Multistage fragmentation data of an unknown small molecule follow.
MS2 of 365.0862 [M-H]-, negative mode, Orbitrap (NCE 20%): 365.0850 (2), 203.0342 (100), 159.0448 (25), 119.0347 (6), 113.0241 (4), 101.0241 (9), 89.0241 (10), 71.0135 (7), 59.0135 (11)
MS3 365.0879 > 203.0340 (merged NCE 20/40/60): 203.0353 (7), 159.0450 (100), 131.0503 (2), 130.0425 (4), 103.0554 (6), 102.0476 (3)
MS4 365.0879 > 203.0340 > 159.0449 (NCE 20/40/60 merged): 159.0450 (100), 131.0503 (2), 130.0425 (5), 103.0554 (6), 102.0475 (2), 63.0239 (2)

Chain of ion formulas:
C17H17O9- -(C6H10O5)-> C11H7O4- -(CO2)-> C10H7O2-
Formula	C17H18O9
Class	Organic oxygen compounds > Organooxygen compounds > Carbohydrates and carbohydrate conjugates
Smiles	O=C(O)C=Cc1ccc2occc2c1OC1OC(CO)C(O)C(O)C1O
